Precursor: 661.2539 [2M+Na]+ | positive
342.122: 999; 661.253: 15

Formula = C19H17N3O2
Instrument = Bruker timsTOF Pro 2
Collision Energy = 20 eV
Ccs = 261.0
